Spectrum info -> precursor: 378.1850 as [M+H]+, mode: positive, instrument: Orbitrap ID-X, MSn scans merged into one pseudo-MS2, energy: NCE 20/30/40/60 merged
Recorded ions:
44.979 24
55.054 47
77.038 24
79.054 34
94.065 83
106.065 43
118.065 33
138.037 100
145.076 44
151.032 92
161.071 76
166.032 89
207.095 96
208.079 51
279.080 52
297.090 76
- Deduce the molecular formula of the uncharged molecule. C19H27N3O3S
- Elemental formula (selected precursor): C19H28N3O3S+
- Total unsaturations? 8
- What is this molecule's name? 1-AZEPANYL(1-BUTYL-7-METHYL-4,4-DIOXIDO-1H-4,1,2-BENZOTHIADIAZIN-3-YL)METHANONE
- Structure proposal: CCCCN1N=C(C(=O)N2CCCCCC2)S(=O)(=O)c2ccc(C)cc21
